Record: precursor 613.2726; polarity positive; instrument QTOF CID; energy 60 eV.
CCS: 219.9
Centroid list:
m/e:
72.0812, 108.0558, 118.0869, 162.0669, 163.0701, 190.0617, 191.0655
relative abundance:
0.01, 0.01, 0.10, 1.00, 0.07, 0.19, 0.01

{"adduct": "[2M+H]+", "formula": "C14H18N4O4", "smiles": "c1cnn2c(=O)c(CC(=O)N(CCC)CC(=O)O)c(C)[nH]c12"}
